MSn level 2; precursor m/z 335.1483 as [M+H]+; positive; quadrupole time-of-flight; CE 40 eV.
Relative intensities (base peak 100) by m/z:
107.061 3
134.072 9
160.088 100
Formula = C17H17F3N4
Groups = aniline nitrogen, benzene ring, imidazole, pyrimidine, trifluoromethyl
Smiles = Cc1cc(C)n2cc(CNc3ccccc3CC(F)(F)F)nc2n1
